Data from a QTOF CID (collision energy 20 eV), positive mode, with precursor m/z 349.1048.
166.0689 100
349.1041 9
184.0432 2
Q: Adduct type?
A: [M+H]+
Q: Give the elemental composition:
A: C17H20N2O2S2
Q: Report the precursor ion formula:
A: C17H21N2O2S2+
Q: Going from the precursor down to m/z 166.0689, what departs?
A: C8H9NO2S
Q: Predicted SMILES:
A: Cc1csc(C2(NC(=O)c3ccc(S(C)=O)cc3)CCCC2)n1
Q: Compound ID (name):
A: 4-methanesulfinyl-N-[1-(4-methyl-1,3-thiazol-2-yl)cyclopentyl]benzamide
